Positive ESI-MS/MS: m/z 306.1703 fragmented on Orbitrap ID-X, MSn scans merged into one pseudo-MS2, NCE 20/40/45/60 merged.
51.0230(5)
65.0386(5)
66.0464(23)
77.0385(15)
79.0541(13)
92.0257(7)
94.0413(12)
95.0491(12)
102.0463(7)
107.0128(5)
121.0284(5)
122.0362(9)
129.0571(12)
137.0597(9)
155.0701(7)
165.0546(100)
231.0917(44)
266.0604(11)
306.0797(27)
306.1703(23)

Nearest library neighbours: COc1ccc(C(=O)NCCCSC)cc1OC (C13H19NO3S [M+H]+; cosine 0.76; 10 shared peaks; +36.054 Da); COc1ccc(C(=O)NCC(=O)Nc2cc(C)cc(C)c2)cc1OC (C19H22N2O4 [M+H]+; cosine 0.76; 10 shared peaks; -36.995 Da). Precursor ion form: [M+H]+. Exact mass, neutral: 305.1627. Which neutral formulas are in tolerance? C17H23NO4 (+1.0 ppm), C10H23N7O2S (-1.2 ppm), C14H24FNO5 (-2.7 ppm); 8 CHNOPSFCl formulas within 5 ppm. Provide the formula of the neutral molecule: C17H23NO4. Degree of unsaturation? 7. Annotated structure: COc1ccc(C(=O)N2CCOC3CCCCC32)cc1OC.
